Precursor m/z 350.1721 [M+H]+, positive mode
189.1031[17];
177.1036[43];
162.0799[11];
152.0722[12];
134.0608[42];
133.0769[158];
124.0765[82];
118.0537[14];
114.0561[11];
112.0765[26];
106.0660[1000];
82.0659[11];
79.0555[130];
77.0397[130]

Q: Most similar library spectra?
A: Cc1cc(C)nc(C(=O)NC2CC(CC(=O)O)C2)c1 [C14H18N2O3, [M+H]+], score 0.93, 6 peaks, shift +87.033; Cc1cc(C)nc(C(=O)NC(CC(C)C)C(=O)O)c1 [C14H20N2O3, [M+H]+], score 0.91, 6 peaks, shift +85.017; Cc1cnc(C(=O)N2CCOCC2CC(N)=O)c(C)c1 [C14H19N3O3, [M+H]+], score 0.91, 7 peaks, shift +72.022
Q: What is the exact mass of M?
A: 349.1638
Q: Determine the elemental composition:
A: C17H23N3O5
Q: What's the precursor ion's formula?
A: C17H24N3O5+
Q: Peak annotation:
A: 177.1036 C10H13N2O+; 134.0608 C8H8NO+; 133.0769 C8H9N2+; 124.0765 C7H10NO+; 106.0660 C7H8N+; 77.0397 C6H5+
Q: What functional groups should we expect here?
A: carboxylic acid; amide; pyridine; morpholine
Q: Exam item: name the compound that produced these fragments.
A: 2-(N-{[4-(4-ethylpyridine-2-carbonyl)morpholin-2-yl]methyl}acetamido)acetic acid
Q: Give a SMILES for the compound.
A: CCc1ccnc(C(=O)N2CCOC(CN(CC(=O)O)C(C)=O)C2)c1
Q: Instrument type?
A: Bruker timsTOF Pro 2
Q: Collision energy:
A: 60 eV
Q: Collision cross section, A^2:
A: 179.0
